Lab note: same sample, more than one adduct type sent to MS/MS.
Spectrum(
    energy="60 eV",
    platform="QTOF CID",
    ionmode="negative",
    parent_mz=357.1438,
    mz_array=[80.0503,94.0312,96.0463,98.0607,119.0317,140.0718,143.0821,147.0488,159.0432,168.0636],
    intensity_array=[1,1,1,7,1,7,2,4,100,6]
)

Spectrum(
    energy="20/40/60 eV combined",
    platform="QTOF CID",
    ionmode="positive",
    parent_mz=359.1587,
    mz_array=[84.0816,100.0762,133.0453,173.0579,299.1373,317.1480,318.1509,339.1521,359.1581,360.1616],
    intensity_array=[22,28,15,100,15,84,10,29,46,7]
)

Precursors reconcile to 358.1511 from 357.1438 as [M-H]-; 358.1514 from 359.1587 as [M+H]+.
{"formula": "C17H21F3N2O3", "fragments": "from the [M-H]- precursor, 168.0636 C9H8F2N-; 159.0432 C8H6F3-; 147.0488 C9H6FN-; 140.0718 C7H10NO2-; 98.0607 C5H8NO-", "smiles": "CC(=O)N1CCCC(O)(C(=O)NCc2ccc(C(F)(F)F)cc2C)C1"}
